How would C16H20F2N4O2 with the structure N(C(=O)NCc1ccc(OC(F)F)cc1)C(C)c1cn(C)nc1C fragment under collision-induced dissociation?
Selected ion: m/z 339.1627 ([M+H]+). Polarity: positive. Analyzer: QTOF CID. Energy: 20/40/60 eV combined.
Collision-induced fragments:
Strong (> 30 %) | 123.0924; 339.1632
Medium (5–30 %) | 97.0766; 166.0981; 319.1574
Weak (≤ 5 %) | 82.0657; 107.0496
Collision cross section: 167.2
